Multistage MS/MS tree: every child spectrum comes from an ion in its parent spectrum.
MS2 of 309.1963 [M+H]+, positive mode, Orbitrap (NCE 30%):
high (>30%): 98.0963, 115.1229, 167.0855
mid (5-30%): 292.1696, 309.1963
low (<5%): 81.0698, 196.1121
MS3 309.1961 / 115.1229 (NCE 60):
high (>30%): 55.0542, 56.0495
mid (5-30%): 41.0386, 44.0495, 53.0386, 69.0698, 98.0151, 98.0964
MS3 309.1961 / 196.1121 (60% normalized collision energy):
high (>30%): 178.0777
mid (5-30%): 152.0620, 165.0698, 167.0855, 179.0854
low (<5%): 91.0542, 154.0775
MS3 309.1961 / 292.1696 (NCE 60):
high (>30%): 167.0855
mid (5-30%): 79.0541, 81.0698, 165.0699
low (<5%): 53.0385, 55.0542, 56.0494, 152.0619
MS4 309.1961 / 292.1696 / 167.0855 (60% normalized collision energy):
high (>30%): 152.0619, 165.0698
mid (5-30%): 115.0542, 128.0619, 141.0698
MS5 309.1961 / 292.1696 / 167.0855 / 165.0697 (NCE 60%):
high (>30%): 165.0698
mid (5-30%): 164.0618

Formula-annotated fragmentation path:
C20H25N2O+, minus C14H10O gives C6H15N2+
C20H25N2O+, minus C6H11NO gives C14H14N+
C20H25N2O+, minus H3N gives C20H22NO+, minus C7H11NO gives C13H11+, minus H2 gives C13H9+
Formula: C20H24N2O
Smiles: CC1CC(CN)CN1C(=O)Cc1ccc(-c2ccccc2)cc1
